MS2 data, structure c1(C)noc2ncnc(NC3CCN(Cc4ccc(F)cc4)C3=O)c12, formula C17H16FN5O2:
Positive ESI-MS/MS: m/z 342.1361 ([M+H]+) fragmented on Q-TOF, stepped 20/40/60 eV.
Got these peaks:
[[83.0298,7] [107.0246,5] [109.0452,95][C7H6F+] [150.0666,2] [151.0624,6] [177.0775,7][C8H9N4O+] [192.0823,3][C11H11FNO+] [342.1373,100][C17H17FN5O2+]]
